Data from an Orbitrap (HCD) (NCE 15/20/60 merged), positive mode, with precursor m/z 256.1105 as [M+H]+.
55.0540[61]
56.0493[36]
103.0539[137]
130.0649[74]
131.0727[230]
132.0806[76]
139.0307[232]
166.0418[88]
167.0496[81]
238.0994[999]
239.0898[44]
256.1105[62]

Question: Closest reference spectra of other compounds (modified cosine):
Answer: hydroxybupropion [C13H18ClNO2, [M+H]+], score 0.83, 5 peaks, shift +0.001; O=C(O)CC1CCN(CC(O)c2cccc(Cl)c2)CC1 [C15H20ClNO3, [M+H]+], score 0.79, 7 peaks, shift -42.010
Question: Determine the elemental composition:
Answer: C13H18ClNO2
Question: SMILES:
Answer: c1(Cl)cccc(C2(O)OCC(C)(C)NC2C)c1
Question: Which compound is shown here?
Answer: Radafaxine
